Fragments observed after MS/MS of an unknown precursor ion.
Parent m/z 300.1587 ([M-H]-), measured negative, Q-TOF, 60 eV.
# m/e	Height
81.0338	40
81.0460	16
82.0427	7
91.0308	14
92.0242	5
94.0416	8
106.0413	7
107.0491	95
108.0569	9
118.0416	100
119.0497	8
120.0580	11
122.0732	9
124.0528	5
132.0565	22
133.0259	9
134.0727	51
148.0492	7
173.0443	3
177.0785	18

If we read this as [M-H]-, the neutral should be 300.1587 + 1.0073 = 301.1660 Da.
For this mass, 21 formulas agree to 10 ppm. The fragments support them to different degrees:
C11H20FN7O2 -0.9 ppm, 97%
C14H19N7O +2.9 ppm, 100%
C11H23N7OS -8.3 ppm, 97%
The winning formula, C14H19N7O, shows a +2.9 ppm deviation and RDBE 9.
Formulas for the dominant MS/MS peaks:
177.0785 C8H9N4O-, loss of C6H9N3
134.0727 C7H8N3-, loss of C7H10N4O
132.0565 C7H6N3-, loss of C7H12N4O
118.0416 C6H4N3-, loss of C8H14N4O
81.0338 C5H5O-, loss of C9H13N7
Annotation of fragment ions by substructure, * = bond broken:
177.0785 *C(=O)N1CCCCC1c1nc[nH]n1
134.0727 *CCCCC(*)c1nc[nH]n1
Formula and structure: C14H19N7O; CNc1nc(C)cc(C(=O)N2CCCCC2c2nc[nH]n2)n1
